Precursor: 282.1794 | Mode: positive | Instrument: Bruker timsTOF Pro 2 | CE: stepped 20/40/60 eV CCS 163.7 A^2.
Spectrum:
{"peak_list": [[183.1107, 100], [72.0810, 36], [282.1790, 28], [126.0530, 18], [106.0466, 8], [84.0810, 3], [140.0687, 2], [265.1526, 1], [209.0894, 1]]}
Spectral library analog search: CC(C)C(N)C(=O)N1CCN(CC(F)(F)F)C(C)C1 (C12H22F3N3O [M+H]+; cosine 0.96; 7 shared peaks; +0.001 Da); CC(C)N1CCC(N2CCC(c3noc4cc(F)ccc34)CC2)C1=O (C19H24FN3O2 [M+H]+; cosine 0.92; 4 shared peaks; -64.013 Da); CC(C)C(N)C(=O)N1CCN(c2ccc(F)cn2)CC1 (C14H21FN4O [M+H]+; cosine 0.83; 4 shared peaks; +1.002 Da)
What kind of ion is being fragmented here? [M+H]+
Which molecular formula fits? C12H22F3N3O
Assign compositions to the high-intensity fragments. 183.1107 C7H14F3N2+; 126.0530 C4H7F3N+; 106.0466 C4H6F2N+; 84.0810 C5H10N+; 72.0810 C4H10N+
Suggested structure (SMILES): CCCC(N)C(=O)N1CCN(CC(F)(F)F)C(C)C1
